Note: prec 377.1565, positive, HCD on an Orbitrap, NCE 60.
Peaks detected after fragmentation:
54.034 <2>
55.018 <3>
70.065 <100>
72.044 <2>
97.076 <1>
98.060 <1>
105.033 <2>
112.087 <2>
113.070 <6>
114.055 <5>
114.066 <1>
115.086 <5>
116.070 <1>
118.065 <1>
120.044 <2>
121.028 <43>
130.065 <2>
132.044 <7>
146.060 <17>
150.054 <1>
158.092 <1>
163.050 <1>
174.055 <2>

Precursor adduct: [M+H]+
Molecular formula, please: C16H20N6O5
Inferred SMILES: C(CCNC(N)=O)C(NC(=O)CCn1nnc2ccccc2c1=O)C(=O)O
